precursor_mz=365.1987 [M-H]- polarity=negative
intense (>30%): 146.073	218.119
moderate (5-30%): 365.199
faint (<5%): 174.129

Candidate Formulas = C21H26N4O2 (+1.1 ppm), C21H34OS2 (+2.4 ppm), C11H27FN10OS (-3.9 ppm), C17H22N10 (+8.4 ppm); 42 CHNOPSFCl formulas within 10 ppm
Formula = C21H26N4O2
Smiles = Cc1cn2cc(NC(=O)CNC(=O)C34CC5CC(CC(C5)C3)C4)ccc2n1
Name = 2-[(adamantan-1-yl)formamido]-N-{2-methylimidazo[1,2-a]pyridin-6-yl}acetamide
Instrument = Bruker timsTOF Pro 2
Collision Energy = 40 eV
Ccs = 202.8
